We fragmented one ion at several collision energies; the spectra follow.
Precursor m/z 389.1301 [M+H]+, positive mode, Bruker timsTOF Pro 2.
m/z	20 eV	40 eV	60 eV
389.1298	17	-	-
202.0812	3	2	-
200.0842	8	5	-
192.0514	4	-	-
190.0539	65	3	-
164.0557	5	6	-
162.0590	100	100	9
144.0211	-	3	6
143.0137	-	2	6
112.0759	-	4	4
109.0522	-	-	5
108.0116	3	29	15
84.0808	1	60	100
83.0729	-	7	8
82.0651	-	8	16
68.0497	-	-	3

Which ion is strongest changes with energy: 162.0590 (C6H12NO2S+) at the low end, 84.0808 (C5H10N+) at the high end.
- What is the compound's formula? C17H25ClN2O4S
- Which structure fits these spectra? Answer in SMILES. CC(C)COc1ccc(NC(=O)C2CCN(S(C)(=O)=O)CC2)cc1Cl
